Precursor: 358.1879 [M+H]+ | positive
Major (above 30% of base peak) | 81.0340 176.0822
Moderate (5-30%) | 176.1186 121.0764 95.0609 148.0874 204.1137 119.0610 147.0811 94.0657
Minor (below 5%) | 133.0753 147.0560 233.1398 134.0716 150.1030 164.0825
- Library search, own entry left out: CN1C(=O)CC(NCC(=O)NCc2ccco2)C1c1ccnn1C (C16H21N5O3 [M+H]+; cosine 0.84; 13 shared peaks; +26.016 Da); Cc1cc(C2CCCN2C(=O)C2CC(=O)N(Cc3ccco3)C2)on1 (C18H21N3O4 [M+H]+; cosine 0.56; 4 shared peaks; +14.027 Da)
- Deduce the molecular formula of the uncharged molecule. C18H23N5O3
- Fragmentation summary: 176.1186 C10H14N3+; 176.0822 C9H10N3O+; 121.0764 C7H9N2+; 95.0609 C5H7N2+; 81.0340 C5H5O+
- Lost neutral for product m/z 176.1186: C8H10N2O3
- Assigned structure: Cn1nccc1C1C(NCC(=O)NCc2ccco2)CC(=O)N1C1CC1
- MS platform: Bruker timsTOF Pro 2
- Energy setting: 40 eV
- Collision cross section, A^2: 183.6
